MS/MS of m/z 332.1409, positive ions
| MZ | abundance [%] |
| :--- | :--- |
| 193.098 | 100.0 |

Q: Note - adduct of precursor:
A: [M+H]+
Q: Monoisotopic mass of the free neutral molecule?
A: 331.1332
Q: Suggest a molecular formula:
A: C17H18FN3O3
Q: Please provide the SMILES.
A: CC(Nc1cccc(NC(=O)CO)c1)C(=O)Nc1cccc(F)c1
Q: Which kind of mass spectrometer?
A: Bruker timsTOF Pro 2
Q: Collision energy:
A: 20 eV
Q: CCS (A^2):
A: 185.2
